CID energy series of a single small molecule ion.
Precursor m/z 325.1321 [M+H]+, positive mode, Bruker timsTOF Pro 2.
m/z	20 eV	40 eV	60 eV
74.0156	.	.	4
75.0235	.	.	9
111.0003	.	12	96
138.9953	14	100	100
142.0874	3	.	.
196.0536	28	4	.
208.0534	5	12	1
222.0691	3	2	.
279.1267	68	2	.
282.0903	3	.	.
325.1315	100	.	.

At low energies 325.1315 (C16H22ClN2O3+) dominates the spectrum; 138.9953 (C7H4ClO+) does so at high energies.
Q: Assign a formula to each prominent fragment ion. 279.1267 C15H20ClN2O+, 208.0534 C11H11ClNO+, 196.0536 C10H11ClNO+, 138.9953 C7H4ClO+, 111.0003 C6H4Cl+. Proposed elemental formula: C16H21ClN2O3. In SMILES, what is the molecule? CCC(C(=O)O)N1CCCN(C(=O)c2ccccc2Cl)CC1.
